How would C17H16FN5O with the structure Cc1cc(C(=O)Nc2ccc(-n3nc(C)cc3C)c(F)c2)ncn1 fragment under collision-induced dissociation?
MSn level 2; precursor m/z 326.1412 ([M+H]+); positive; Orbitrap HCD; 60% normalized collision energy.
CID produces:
42.0338	4
66.0338	6	C4H4N+
70.0650	3
93.0447	6	C5H5N2+
95.0603	17	C5H7N2+
136.0556	4
148.0557	8
149.0635	15
151.0302	4
163.0303	2
163.0667	21
164.0504	4
171.0554	8
176.0382	17
177.0460	3
191.0616	8
192.0568	38
212.0820	4	C12H10N3O+
217.0649	7
232.0883	100	C12H11FN3O+
